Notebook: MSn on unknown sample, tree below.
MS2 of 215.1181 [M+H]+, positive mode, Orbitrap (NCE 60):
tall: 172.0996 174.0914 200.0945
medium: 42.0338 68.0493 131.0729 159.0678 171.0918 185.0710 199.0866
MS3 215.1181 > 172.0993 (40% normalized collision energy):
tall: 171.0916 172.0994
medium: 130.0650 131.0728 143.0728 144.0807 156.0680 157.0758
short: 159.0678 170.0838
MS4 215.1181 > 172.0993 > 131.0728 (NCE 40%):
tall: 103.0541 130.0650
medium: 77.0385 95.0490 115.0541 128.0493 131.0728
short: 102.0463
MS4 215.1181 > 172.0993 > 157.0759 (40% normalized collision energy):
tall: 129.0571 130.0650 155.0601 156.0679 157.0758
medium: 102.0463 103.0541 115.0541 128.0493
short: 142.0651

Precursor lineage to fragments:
C13H15N2O+ -(C2H3O)-> C11H12N2+ -(C2H3N)-> C9H9N+
C13H15N2O+ -(C2H3O)-> C11H12N2+ -(CH3)-> C10H9N2+
- Proposed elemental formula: C13H14N2O
- Compound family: Alkaloids and derivatives > Harmala alkaloids
- Any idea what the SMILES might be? COc1ccc2c3c([nH]c2c1)C(C)=NCC3
- What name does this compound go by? harmaline
